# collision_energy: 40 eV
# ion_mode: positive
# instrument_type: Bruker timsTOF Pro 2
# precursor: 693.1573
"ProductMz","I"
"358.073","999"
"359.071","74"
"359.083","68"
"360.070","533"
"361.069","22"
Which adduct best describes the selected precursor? [2M+Na]+
MolecularFormula: C16H15ClFN3O2
